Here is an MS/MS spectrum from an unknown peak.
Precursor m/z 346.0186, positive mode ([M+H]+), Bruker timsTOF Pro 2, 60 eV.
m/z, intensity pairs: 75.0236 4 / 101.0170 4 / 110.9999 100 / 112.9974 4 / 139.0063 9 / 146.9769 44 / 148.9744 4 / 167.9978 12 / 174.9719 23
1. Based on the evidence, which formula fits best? C13H13Cl2N3O2S
2. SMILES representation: Cc1nnc(CN(C)C(C(=O)O)c2ccc(Cl)c(Cl)c2)s1
